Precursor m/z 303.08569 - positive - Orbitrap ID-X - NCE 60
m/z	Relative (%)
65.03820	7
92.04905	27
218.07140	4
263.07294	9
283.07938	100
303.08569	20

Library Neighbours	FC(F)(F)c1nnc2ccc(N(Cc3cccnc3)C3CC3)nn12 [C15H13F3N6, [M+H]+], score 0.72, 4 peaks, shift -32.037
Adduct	[M+H]+
Candidate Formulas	C12H18F4S2 (-0.6 ppm), C15H9F3N4 (+1.6 ppm), C16H14O6 (-2.1 ppm), C12H10F4N4O (-2.2 ppm); 28 CHNOPSFCl formulas within 5 ppm
Formula	C15H9F3N4
Precursor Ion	C15H10F3N4+
Fragments	283.07938 C15H9F2N4+; 263.07294 C15H8FN4+; 218.07140 C14H8N3+
Smiles	FC(F)(F)c1nc2ccc(-c3nc4ccccc4[nH]3)cc2[nH]1
